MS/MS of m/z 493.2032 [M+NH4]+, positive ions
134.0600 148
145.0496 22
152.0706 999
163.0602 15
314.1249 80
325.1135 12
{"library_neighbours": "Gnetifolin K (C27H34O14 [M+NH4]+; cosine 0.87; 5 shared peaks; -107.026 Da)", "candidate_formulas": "C20H29NO12 (+0.8 ppm), C15H34N5O6PS2 (+1.2 ppm), C33H21N3O (+1.9 ppm), C17H33Cl2FN5O3P (+2.5 ppm); 134 CHNOPSFCl formulas within 5 ppm", "formula": "C20H29NO12", "fragments": "314.1249 C14H20NO7+, 152.0706 C8H10NO2+, 134.0600 C8H8NO+", "rdbe": "7", "smiles": "NC(=O)C(OC1OC(COC2OC(CO)C(O)C(O)C2O)C(O)C(O)C1O)c1ccccc1", "instrument": "Orbitrap ID-X", "collision_energy": "15% (normalized)"}
